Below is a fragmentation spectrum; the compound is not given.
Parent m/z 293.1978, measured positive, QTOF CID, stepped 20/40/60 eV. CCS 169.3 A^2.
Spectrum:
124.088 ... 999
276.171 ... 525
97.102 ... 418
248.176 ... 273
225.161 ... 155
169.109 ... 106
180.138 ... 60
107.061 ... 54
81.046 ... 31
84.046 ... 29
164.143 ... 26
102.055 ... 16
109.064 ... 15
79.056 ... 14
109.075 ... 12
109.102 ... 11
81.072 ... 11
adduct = [M+H]+
formula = C15H24N4O2
smiles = CC(Cn1cccn1)(NC(=O)C1CCCCCC1)C(N)=O
